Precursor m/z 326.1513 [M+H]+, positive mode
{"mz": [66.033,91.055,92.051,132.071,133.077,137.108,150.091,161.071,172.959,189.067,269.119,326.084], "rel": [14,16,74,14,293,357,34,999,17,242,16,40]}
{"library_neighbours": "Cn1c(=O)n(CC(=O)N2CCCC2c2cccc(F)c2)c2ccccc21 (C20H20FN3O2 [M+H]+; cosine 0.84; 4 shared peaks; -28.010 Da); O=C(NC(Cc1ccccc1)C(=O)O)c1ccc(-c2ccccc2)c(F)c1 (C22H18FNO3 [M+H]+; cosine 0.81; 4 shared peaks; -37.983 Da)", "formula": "C18H19N3O3", "precursor_ion": "C18H20N3O3+", "fragments": "189.067 C10H9N2O2+, 161.071 C9H9N2O+, 150.091 C9H12NO+, 133.077 C8H9N2+, 92.051 C6H6N+", "rdbe": "11", "groups": "amide; alcohol; benzene ring; imidazole", "smiles": "Cn1c(=O)n(CC(=O)Nc2ccc(CCO)cc2)c2ccccc21", "instrument": "Bruker timsTOF Pro 2", "collision_energy": "20/40/60 eV combined", "ccs": "176.2"}
